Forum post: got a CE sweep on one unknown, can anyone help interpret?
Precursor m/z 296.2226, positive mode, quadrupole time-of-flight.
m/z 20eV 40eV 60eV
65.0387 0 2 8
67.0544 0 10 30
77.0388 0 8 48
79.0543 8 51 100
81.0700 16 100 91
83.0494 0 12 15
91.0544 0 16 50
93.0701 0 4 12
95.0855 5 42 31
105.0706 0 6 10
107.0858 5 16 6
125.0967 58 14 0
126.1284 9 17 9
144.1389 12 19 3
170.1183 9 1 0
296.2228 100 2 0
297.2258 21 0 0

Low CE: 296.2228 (C17H30NO3+) most intense. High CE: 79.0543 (C6H7+) most intense.
1. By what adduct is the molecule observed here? [M+H]+
2. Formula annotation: C17H29NO3
3. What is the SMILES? CCC1(CO)CCCN(C(=O)C2(C3CC3)CCOCC2)C1
4. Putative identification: [1-(4-cyclopropyloxane-4-carbonyl)-3-ethylpiperidin-3-yl]methanol
